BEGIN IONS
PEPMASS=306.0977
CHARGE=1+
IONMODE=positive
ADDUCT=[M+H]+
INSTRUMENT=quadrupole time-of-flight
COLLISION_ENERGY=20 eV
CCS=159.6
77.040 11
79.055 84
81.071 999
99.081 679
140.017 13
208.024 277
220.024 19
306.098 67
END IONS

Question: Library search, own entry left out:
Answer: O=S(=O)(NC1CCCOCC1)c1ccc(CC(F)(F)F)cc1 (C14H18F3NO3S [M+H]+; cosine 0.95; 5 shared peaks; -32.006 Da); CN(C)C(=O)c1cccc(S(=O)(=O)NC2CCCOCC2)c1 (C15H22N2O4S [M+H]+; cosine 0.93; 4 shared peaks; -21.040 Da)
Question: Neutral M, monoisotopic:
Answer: 305.0897
Question: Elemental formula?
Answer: C13H17F2NO3S
Question: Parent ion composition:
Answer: C13H18F2NO3S+
Question: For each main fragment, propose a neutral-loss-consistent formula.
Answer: 208.024 C7H8F2NO2S+, 99.081 C6H11O+, 81.071 C6H9+
Question: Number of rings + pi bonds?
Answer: 5
Question: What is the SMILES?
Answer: O=S(=O)(c1ccccc1NC1CCCOCC1)C(F)F
